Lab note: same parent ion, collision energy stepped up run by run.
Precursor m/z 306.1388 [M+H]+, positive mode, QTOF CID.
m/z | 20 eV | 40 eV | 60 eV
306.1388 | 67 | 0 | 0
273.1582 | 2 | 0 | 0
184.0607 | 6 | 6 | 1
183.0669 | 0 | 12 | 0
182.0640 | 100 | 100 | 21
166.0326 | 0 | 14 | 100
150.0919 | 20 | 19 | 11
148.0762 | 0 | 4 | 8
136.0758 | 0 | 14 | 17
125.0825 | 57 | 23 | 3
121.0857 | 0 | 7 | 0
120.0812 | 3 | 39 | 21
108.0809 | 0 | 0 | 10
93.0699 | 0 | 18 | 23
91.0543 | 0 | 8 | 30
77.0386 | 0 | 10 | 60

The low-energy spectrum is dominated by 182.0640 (C9H12NOS+), the high-energy spectrum by 166.0326 (C8H8NOS+).
Label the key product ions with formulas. 182.0640 C9H12NOS+; 166.0326 C8H8NOS+; 150.0919 C9H12NO+; 136.0758 C8H10NO+; 125.0825 C5H9N4+; 120.0812 C8H10N+; 91.0543 C7H7+. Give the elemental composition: C14H19N5OS. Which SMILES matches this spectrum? C=CCn1c(N)nnc1SCc1ncc(C)c(OC)c1C.
